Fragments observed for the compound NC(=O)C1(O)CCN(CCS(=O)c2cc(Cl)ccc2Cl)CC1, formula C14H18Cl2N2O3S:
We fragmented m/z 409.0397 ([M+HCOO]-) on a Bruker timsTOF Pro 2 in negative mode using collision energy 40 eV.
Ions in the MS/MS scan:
m/z (Th):
87.985,96.045,99.986,112.021,122.061,143.083,154.031,156.050,181.038,181.045,192.929,199.055,200.066,217.063
int:
11,6,44,4,3,34,3,28,3,17,12,100,2,7
Ion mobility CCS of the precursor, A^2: 193.3
